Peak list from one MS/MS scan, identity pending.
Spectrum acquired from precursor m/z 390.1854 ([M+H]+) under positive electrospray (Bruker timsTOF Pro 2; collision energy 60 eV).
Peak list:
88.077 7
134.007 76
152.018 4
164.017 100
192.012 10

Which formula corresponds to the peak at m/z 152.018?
C7H6NOS+
Suggest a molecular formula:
C20H27N3O3S
Degrees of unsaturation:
9
Substructures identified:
amide; tertiary amine; pyridine; morpholine; thiophene
Q: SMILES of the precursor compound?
O=C(Cn1ccc2sccc2c1=O)NCC1(N2CCOCC2)CCCCC1
Best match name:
N-{[1-(morpholin-4-yl)cyclohexyl]methyl}-2-{4-oxo-4H,5H-thieno[3,2-c]pyridin-5-yl}acetamide
